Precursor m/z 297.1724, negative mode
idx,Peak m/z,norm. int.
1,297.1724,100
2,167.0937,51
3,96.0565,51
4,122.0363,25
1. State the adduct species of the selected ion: [M-H]-
2. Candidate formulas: C17H22N4O (+1.1 ppm), C13H27FO6 (+1.7 ppm), C9H26N6O3S (+3.2 ppm), C11H27ClN4O3 (+8.4 ppm), C10H27N4O4P (+9.0 ppm); 17 CHNOPSFCl formulas within 10 ppm
3. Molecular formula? C17H22N4O
4. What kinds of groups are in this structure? amide; secondary amine; benzene ring; pyrazole
5. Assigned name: N-[4-methyl-1-(1,2,3,4-tetrahydronaphthalen-1-yl)-1H-pyrazol-5-yl]-2-(methylamino)acetamide
6. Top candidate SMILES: CNCC(=O)Nc1c(C)cnn1C1CCCc2ccccc21
7. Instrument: Bruker timsTOF Pro 2
8. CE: 20/40/60 eV combined
9. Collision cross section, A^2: 175.4
